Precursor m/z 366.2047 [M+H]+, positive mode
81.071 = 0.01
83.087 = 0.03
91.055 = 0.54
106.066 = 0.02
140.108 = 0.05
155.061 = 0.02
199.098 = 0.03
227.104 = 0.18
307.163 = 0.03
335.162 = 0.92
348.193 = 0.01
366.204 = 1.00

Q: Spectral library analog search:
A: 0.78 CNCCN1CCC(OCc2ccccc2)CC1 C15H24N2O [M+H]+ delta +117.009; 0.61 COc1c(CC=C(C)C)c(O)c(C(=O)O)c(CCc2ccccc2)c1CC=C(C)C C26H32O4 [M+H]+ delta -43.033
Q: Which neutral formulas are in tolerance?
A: C17H32ClNO5 (+1.4 ppm), C19H23N7O (+2.8 ppm), C15H28FN3O6 (+3.3 ppm), C13H25F2N7O3 (-3.5 ppm), C17H33Cl2N3O (-7.2 ppm); 39 CHNOPSFCl formulas within 10 ppm
Q: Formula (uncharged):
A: C19H23N7O
Q: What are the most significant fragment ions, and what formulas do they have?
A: 335.162 C18H19N6O+; 227.104 C11H11N6+; 140.108 C8H14NO+; 91.055 C7H7+
Q: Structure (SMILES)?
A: CNC(=O)C1CCC(Nc2ncnc3c2nnn3Cc2ccccc2)CC1
Q: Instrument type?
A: Bruker timsTOF Pro 2
Q: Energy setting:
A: stepped 20/40/60 eV
Q: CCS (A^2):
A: 193.0
